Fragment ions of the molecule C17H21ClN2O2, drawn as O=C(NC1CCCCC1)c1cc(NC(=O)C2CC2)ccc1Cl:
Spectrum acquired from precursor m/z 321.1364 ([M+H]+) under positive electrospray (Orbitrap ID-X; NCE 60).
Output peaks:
big peaks: 222.0314. mid-size peaks: 55.0542; 69.0333; 83.0853; 131.0727; 154.0051; 154.9891; 179.9845; 194.0365. small peaks: 126.0103; 128.0259; 144.0208.
